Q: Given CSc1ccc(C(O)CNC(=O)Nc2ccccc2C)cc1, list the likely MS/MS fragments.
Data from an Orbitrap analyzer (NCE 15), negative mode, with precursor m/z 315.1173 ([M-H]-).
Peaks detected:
41.9980 11
180.0479 7
208.0427 100
